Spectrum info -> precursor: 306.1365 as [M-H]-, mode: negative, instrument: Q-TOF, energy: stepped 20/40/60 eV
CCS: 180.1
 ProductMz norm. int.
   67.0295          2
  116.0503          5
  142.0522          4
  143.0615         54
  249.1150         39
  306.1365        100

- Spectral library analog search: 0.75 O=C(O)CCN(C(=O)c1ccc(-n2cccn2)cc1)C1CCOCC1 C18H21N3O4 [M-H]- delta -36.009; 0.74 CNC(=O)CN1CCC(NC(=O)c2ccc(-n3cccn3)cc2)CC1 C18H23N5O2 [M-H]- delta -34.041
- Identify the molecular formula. C17H17N5O
- Precursor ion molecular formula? C17H16N5O-
- So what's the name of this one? N-methyl-2-({[4-(1H-pyrazol-1-yl)phenyl]methyl}amino)pyridine-3-carboxamide
- Putative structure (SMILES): CNC(=O)c1cccnc1NCc1ccc(-n2cccn2)cc1
